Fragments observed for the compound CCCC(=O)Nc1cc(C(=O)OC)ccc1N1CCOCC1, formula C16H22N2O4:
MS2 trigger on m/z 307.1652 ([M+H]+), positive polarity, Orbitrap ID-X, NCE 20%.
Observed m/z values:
+++ [>30%] | 237.123, 307.165
++ [5-30%] | 71.049, 220.098, 289.156
+ [<5%] | 205.097, 246.100
